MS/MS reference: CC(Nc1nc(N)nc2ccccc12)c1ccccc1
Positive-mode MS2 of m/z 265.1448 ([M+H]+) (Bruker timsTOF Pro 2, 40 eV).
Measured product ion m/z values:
161.0824 100
144.0561 98
105.0704 50
117.0450 9
119.0606 7
79.0546 7
103.0546 7
77.0391 6
